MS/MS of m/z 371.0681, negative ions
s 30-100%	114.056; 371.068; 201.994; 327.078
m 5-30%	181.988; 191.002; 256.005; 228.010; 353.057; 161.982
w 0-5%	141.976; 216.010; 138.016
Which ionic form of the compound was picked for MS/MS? [M-H]-. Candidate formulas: C16H15F3N2O3S (-0.5 ppm), C14H9F5N6O (-1.1 ppm), C13H13F5N2O5 (+2.5 ppm), C9H20F3N2O6PS (+5.9 ppm); 168 CHNOPSFCl formulas within 10 ppm. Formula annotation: C16H15F3N2O3S. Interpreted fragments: 327.078 C15H14F3N2OS-; 256.005 C11H5F3NOS-; 201.994 C8H3F3NS-; 181.988 C8H2F2NS-; 114.056 C5H8NO2-. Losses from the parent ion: CO2 (carbon dioxide) to 327.078. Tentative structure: O=C(O)C1CCCN1C(=O)CCc1nc2cc(C(F)(F)F)ccc2s1. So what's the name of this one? 1-{3-[5-(trifluoromethyl)-1,3-benzothiazol-2-yl]propanoyl}pyrrolidine-2-carboxylic acid. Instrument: Bruker timsTOF Pro 2. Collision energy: 20/40/60 eV combined. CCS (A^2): 185.8.
